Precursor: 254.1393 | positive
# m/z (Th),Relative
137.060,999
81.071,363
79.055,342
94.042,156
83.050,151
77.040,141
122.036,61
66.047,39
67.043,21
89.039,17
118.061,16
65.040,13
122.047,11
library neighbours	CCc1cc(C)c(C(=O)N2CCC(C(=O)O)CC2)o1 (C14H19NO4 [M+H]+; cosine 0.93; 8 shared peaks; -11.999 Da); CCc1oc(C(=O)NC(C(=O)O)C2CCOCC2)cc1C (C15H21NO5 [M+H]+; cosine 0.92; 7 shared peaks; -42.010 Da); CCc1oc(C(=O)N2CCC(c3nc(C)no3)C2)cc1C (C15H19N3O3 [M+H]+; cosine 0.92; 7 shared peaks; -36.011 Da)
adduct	[M+H]+
candidate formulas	C13H19NO4 (+2.4 ppm), C14H15N5 (-2.9 ppm), C11H24FNS2 (-5.5 ppm), C8H20ClN5O2 (+5.8 ppm), C7H20N5O3P (+6.5 ppm); 9 CHNOPSFCl formulas within 10 ppm
formula	C13H19NO4
groups	amide; alcohol; furan
smiles	CCc1oc(C(=O)NCC2(O)CCOC2)cc1C
instrument	Bruker timsTOF Pro 2
collision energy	60 eV
ccs	160.4
